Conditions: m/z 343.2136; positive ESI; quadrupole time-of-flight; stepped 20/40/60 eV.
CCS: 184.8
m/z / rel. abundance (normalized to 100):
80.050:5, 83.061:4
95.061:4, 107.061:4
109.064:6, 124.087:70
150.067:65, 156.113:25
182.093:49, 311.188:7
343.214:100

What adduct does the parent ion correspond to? [M+H]+. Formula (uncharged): C19H26N4O2. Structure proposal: COCCc1cc(NC(=O)NCC2CC(c3ccccc3)C2)n(C)n1.
